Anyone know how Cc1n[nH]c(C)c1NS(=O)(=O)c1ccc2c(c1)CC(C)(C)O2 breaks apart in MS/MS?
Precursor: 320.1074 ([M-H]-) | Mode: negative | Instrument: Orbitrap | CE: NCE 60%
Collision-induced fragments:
# Faint (0-5%)
226.055 [C10H12NO3S-], 163.076
# Intense (30-100%)
211.044 [C10H11O3S-], 147.081 [C10H11O-], 63.962 [O2S-]
